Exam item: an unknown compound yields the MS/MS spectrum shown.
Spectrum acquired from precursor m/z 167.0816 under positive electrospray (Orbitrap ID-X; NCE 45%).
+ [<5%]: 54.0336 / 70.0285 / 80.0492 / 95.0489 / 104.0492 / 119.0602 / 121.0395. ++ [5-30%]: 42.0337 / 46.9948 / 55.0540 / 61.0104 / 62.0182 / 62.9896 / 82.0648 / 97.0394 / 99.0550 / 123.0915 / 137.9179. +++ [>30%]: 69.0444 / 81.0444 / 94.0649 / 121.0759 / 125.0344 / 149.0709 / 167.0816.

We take [M+H]+, so the intact neutral weighs 167.0816 - 1.0073 = 166.0743 Da.
Note: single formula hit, C8H10N2O2, err +0.6 ppm, RDBE 5 (window 5 ppm).
How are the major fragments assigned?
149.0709 C8H9N2O+, loss of water (H2O)
125.0344 C5H5N2O2+, loss of C3H6
123.0915 C7H11N2+, loss of carbon dioxide (CO2)
121.0759 C7H9N2+, loss of formic acid (or H2O + CO) (CH2O2)
99.0550 C4H7N2O+, loss of C4H4O
81.0444 C4H5N2+, loss of C4H6O2
69.0444 C3H5N2+, loss of C5H6O2
Fragment-to-structure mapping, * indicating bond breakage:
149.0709 *C(=O)c1cnn2c1CCCC2
123.0915 *c1cnn2c1CCCC2
121.0759 *c1cnn2c1CCCC2
Structure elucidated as O=C(O)c1cnn2c1CCCC2; its formula is C8H10N2O2.
